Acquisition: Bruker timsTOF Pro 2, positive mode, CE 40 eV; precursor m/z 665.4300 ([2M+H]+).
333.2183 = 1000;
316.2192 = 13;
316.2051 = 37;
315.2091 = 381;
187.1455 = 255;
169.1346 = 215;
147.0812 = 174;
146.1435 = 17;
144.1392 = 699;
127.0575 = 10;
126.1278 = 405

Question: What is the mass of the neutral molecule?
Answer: 332.2100
Question: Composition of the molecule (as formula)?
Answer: C19H28N2O3
Question: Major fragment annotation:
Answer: 333.2183 C19H29N2O3+; 144.1392 C8H18NO+; 126.1278 C8H16N+
Question: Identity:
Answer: N-(4-methoxy-2,3-dihydro-1H-inden-1-yl)-2,2,6,6-tetramethylmorpholine-4-carboxamide
Question: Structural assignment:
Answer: COc1cccc2c1CCC2NC(=O)N1CC(C)(C)OC(C)(C)C1
